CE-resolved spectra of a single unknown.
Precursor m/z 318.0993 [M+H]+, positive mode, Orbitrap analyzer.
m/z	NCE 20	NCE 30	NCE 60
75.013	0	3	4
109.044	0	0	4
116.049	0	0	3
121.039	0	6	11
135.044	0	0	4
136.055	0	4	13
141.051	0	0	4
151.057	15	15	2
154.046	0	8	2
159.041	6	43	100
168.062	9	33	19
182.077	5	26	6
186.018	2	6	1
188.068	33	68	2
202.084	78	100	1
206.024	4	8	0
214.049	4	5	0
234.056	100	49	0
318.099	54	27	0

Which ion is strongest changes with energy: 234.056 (C10H11F3NS+) at the low end, 159.041 (C8H6F3+) at the high end.
- Empirical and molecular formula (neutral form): C12H14F3N5S
- Candidate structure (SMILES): Cn1nnnc1SCCNCc1ccccc1C(F)(F)F
- Which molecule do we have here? 2-[(1-methyl-1H-tetraazol-5-yl)sulfanyl]-N-[2-(trifluoromethyl)benzyl]ethanamine
